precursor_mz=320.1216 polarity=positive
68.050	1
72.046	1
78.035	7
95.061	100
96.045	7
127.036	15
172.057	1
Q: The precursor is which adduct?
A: [M+H]+
Q: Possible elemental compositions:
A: C10H23ClFN3O3S (+3.3 ppm), C16H15F2N3O2 (+3.4 ppm), C9H18N7O4P (-4.6 ppm), C12H22N3O3PS (+7.4 ppm), C21H15F2N (-9.2 ppm); 48 CHNOPSFCl formulas within 10 ppm
Q: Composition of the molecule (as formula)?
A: C16H15F2N3O2
Q: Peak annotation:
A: 127.036 C7H5F2+
Q: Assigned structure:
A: c1(NC(=O)CCNC(=O)Cc2c(F)cccc2F)ccncc1
Q: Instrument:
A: Bruker timsTOF Pro 2
Q: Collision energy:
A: 60 eV
Q: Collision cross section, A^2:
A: 175.7
